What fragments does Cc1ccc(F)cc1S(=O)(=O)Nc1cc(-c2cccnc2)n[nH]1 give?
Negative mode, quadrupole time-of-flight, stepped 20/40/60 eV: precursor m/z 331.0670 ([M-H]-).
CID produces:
#M/Z,Intensity,Annotation
109.046,41,C7H6F-
173.008,56,C7H6FO2S-
331.068,100,C15H12FN4O2S-
